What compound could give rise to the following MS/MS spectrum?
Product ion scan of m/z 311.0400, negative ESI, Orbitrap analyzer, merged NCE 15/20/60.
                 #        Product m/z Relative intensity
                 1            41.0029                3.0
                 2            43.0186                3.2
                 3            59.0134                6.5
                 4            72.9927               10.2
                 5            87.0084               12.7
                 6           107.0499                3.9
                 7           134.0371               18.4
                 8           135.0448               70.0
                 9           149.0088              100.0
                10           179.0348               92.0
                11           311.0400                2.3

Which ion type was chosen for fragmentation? [M-H]-
Which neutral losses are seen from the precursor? C9H6O3 (a caffeoyl unit) to 149.0088
Top-ranked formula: C13H12O9
What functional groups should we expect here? carboxylic acid; ester; phenol; alcohol; benzene ring
Known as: caftaric acid
Candidate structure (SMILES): O=C(C=Cc1ccc(O)c(O)c1)OC(C(=O)O)C(O)C(=O)O
Which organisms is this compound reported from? Vitis vinifera, Echinacea purpurea and others
